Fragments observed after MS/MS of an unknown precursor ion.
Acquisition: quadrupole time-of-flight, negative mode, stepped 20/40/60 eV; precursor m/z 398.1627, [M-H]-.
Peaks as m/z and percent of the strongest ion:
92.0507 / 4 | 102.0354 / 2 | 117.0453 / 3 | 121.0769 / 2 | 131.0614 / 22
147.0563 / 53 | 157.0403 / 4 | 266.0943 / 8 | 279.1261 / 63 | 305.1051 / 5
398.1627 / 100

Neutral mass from [M-H]-: 398.1627 + 1.0073 = 399.1700 Da.
Accurate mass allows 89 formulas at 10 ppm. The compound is C23H21N5O2 (+1.1 ppm, 16 rings plus double bonds).
Sub-formulas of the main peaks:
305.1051 C17H13N4O2-, loss of C6H7N
279.1261 C16H15N4O-, loss of C7H5NO
266.0943 C15H12N3O2-, loss of C8H8N2
157.0403 C9H5N2O-, loss of C14H15N3O
147.0563 C8H7N2O-, loss of C15H13N3O
131.0614 C8H7N2-, loss of C15H13N3O2
92.0507 C6H6N-, loss of C17H14N4O2
Explained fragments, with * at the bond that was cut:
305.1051 *C(=O)Nc1ccc(C)c(NC(=O)Cn2cc3ccccc3n2)c1
279.1261 *Nc1ccc(C)c(NC(=O)Cn2cc3ccccc3n2)c1
266.0943 *C(=O)Nc1cc(NC(=O)Nc2ccccc2)ccc1C
157.0403 *C(=O)Cn1cc2ccccc2n1
ID: Cc1ccc(NC(=O)Nc2ccccc2)cc1NC(=O)Cn1cc2ccccc2n1  FORMULA: C23H21N5O2
